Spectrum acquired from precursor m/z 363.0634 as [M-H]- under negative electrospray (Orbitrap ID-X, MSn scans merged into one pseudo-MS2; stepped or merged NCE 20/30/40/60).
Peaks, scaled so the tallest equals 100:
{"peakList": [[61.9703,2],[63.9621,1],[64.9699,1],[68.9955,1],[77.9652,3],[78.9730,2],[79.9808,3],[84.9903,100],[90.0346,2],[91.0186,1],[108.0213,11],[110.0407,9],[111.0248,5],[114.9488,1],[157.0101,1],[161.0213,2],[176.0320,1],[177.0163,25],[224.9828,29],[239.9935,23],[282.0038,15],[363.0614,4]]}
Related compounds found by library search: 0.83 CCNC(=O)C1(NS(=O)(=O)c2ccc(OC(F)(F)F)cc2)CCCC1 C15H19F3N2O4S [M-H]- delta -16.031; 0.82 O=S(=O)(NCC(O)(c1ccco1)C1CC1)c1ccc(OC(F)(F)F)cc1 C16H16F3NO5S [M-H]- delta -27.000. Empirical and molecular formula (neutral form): C14H15F3N2O4S. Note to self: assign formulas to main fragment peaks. 84.9903 CF3O-; 79.9808 H2NO2S-; 77.9652 NO2S-. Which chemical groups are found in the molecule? alcohol; sulfonamide; benzene ring; trifluoromethyl. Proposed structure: Cn1cccc1C(O)CNS(=O)(=O)c1ccc(OC(F)(F)F)cc1.
